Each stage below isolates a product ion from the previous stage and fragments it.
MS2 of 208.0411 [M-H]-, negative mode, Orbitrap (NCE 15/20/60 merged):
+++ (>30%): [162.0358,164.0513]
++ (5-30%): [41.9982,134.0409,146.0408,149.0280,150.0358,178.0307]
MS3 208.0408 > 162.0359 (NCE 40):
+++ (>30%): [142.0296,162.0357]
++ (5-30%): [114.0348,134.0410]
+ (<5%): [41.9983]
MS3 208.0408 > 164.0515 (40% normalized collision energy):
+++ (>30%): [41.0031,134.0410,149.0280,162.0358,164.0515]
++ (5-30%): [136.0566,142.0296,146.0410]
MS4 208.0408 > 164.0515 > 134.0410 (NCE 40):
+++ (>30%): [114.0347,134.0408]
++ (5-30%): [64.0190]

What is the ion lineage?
C10H7FNO3- -(CH2O2)-> C9H5FNO-
C10H7FNO3- -(CO2)-> C9H7FNO- -(CH2O)-> C8H5FN-
Formula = C10H8FNO3
Smiles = O=C1CC(C(=O)O)c2ccc(F)cc2N1
